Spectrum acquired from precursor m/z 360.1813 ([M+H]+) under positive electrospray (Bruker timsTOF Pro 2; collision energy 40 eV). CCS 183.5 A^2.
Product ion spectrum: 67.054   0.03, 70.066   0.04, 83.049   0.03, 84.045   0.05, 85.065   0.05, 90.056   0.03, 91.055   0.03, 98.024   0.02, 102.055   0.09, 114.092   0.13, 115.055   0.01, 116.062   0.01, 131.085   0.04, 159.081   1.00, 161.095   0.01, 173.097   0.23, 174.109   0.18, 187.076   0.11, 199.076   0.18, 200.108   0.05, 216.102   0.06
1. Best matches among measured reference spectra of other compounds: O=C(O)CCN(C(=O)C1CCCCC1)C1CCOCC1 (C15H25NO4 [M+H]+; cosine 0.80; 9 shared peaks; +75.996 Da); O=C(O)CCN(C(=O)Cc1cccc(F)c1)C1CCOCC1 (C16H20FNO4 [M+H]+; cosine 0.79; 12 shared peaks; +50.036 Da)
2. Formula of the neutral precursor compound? C20H25NO5
3. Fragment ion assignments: 199.076 C13H11O2+, 159.081 C11H11O+, 114.092 C6H12NO+
4. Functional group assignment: carboxylic acid; amide; benzene ring; furan
5. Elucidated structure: Cc1cc2occ(CC(=O)N(CCC(=O)O)C3CCOCC3)c2cc1C
